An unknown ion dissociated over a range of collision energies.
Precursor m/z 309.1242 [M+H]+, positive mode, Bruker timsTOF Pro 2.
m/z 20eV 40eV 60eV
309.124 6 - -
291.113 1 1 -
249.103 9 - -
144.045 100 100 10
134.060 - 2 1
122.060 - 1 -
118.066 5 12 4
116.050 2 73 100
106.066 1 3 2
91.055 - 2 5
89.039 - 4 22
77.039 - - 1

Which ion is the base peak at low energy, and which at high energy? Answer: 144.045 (C9H6NO+) and 116.050 (C8H6N+), respectively.
fragments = 144.045 C9H6NO+; 118.066 C8H8N+; 116.050 C8H6N+; 89.039 C7H5+
formula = C18H16N2O3
smiles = O=C(O)CCc1ccc(NC(=O)c2cccc3cc[nH]c23)cc1
